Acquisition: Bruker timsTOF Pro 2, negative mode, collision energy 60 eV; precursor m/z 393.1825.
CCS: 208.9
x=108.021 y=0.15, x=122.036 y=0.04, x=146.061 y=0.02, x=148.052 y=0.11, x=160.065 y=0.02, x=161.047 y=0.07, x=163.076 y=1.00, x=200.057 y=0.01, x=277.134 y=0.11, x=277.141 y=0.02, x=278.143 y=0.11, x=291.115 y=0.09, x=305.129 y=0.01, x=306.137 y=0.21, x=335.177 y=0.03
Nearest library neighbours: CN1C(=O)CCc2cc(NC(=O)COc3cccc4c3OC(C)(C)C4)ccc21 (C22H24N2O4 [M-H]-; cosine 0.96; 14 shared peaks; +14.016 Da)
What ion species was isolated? [M-H]-
From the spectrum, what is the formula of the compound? C23H26N2O4
Functional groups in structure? amide, lactam, benzene ring
Compound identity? 2-[(2,2-dimethyl-2,3-dihydro-1-benzofuran-7-yl)oxy]-N-(1-ethyl-2-oxo-1,2,3,4-tetrahydroquinolin-6-yl)acetamide
Molecular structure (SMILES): CCN1C(=O)CCc2cc(NC(=O)COc3cccc4c3OC(C)(C)C4)ccc21
